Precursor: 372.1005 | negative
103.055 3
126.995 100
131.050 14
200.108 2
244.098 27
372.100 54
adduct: [M-H]-
neutral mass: 373.1081
candidate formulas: C20H20ClNO4 (-0.8 ppm), C12H17FN7O4P (+3.8 ppm), C12H25FN3O3PS2 (+5.0 ppm), C14H26F2NO2PS2 (-8.8 ppm); 121 CHNOPSFCl formulas within 10 ppm
formula: C20H20ClNO4
fragments: 244.098 C14H14NO3-; 131.050 C9H7O-; 126.995 C6H4ClO-
smiles: O=C(O)c1ccccc1CCC(=O)N1CCC(Oc2ccccc2Cl)C1
instrument: Bruker timsTOF Pro 2
collision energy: 20/40/60 eV combined
ccs: 185.4
